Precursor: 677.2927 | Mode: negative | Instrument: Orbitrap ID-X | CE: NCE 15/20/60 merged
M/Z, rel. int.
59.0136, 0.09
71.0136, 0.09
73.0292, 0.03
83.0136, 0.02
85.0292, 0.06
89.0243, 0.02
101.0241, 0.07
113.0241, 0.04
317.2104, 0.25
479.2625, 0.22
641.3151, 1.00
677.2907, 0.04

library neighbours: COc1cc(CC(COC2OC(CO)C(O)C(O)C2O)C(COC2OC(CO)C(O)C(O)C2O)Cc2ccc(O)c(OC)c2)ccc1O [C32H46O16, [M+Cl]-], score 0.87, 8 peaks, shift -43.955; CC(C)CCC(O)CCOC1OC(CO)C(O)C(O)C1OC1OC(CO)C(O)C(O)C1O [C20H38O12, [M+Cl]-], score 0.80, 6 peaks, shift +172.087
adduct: [M+Cl]-
formula: C32H50O13
groups: carboxylic acid; alcohol; glycoside
name: Steviolbioside
smiles: C=C1CC23CCC4C(C)(C(=O)O)CCCC4(C)C2CCC1(OC1OC(CO)C(O)C(O)C1OC1OC(CO)C(O)C(O)C1O)C3
reported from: Stevia rebaudiana
